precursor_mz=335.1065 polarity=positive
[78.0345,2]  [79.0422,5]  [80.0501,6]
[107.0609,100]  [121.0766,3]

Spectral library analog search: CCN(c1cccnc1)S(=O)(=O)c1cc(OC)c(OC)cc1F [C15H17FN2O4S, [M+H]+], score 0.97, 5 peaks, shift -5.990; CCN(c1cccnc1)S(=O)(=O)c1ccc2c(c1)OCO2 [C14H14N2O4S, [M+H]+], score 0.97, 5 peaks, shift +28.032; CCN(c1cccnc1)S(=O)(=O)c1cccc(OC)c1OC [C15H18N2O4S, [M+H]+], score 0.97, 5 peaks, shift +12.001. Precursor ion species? [M+H]+. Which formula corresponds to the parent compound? C16H18N2O4S. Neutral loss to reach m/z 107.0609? C10H12O4S. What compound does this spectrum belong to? N-ethyl-N-(pyridin-3-yl)-3,4-dihydro-2H-1,5-benzodioxepine-7-sulfonamide. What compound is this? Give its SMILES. CCN(c1cccnc1)S(=O)(=O)c1ccc2c(c1)OCCCO2. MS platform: Bruker timsTOF Pro 2. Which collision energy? 60 eV. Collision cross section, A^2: 180.4.
